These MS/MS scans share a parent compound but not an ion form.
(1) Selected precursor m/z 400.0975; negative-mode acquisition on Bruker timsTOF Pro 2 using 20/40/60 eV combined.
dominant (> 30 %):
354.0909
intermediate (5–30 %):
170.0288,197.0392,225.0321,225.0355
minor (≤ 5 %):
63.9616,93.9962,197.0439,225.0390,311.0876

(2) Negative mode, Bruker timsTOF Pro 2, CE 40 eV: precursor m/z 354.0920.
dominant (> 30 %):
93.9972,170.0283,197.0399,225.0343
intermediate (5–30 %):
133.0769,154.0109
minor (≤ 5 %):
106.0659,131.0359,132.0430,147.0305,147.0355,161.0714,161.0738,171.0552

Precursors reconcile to 355.0993 from 400.0975 as [M+HCOO]-, 355.0993 from 354.0920 as [M-H]-.
1. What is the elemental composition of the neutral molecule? C18H17N3O3S
2. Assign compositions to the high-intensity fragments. from the [M-H]- precursor, 225.0343 C9H9N2O3S-, 171.0552 C10H7N2O-, 170.0283 C7H8NO2S-, 131.0359 C8H5NO-, 93.9972 CH4NO2S-
3. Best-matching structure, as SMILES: CNS(=O)(=O)c1cccc(CNC(=O)c2ccc3ccccc3n2)c1
4. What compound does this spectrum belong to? N-{[3-(methylsulfamoyl)phenyl]methyl}quinoline-2-carboxamide
